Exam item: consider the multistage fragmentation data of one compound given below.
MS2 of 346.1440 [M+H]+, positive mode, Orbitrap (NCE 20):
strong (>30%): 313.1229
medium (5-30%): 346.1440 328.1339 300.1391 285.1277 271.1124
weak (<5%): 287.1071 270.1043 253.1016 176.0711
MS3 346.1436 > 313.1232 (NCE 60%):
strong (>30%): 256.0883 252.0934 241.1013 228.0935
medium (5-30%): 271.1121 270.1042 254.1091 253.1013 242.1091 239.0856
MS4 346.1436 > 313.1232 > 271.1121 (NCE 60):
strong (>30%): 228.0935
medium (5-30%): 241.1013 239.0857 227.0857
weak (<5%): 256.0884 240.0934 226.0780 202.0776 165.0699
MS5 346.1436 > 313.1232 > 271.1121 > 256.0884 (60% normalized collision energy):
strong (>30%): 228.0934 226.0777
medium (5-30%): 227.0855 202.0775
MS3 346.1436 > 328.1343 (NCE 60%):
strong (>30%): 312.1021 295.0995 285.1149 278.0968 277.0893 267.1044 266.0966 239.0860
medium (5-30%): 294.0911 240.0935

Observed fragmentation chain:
C22H20NO3+ -(H3NO)-> C22H17O2+ -(C2H2O)-> C20H15O+ -(CH3)-> C19H12O+
C22H20NO3+ -(H2O)-> C22H18NO2+
1. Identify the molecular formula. C22H19NO3
2. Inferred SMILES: c1cc(-c2ccccc2)ccc1-c1cc(OC)ccc1C=CC(=O)NO
3. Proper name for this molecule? HDAC8-IN-1
